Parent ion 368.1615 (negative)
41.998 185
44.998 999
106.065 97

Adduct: [M+HCOO]-
Candidate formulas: C19H21N3O2 (-0.2 ppm), C11H23ClFN7O (-1.1 ppm), C16H25ClF3N (+1.7 ppm), C11H25N5O4S (+1.8 ppm), C16H22FN3O3 (-3.8 ppm); 14 CHNOPSFCl formulas within 5 ppm
Determine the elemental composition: C19H21N3O2
Top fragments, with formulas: 41.998 CNO-
In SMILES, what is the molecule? Cc1ccccc1NC(=O)NCC(O)c1ccc2c(ccn2C)c1
Which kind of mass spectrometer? Orbitrap ID-X
CE: NCE 60%
